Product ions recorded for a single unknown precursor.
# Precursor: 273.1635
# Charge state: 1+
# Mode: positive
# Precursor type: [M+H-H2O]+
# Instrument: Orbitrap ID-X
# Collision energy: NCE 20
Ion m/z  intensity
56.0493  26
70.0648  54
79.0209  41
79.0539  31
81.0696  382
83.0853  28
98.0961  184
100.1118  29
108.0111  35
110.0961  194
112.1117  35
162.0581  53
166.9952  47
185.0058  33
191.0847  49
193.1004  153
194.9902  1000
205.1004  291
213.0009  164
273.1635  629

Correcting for [M+H-H2O]+, the parent compound comes out at 273.1635 + 17.0033 = 290.1668 Da.
9 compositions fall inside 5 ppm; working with C13H26N2O3S (+1.3 ppm; RDBE 2).
Fragment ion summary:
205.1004 C8H17N2O2S+, loss of C5H8
193.1004 C7H17N2O2S+, loss of C6H8
191.0847 C7H15N2O2S+, loss of C6H10
162.0581 C6H12NO2S+, loss of C7H13N
110.0961 C7H12N+, loss of C6H13NO2S
108.0111 C2H6NO2S+, loss of C11H19N
98.0961 C6H12N+, loss of C7H13NO2S
81.0696 C6H9+, loss of C7H16N2O2S
70.0648 C4H8N+, loss of C9H17NO2S
ID: CC1CCN(S(=O)(=O)N(C)CC2(O)CCCC2)CC1  FORMULA: C13H26N2O3S
